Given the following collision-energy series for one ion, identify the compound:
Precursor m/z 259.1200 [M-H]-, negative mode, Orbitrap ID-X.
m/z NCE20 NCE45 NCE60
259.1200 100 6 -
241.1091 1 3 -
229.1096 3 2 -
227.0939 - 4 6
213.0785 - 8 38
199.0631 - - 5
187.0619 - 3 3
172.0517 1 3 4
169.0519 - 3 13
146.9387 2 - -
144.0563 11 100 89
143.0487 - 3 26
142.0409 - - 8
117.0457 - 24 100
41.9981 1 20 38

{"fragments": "213.0785 C11H9N4O-, 169.0519 C9H5N4-, 144.0563 C8H6N3-, 143.0487 C8H5N3-, 41.9981 CNO-", "formula": "C13H16N4O2", "smiles": "CCC(CO)NC(=O)c1ccc2c(N)ncnc2c1"}
